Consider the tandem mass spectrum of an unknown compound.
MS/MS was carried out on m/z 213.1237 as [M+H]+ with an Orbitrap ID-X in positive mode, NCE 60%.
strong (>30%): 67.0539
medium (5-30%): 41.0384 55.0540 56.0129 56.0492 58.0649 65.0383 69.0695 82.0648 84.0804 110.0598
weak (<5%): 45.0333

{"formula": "C10H16N2O3", "smiles": "O=C(O)C1CCN(C(=O)NC2CC2)CC1"}
